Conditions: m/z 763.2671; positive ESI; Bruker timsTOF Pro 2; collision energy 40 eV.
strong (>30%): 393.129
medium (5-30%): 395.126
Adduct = [2M+Na]+
Neutral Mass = 370.1385
Formula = C17H26N2O3S2
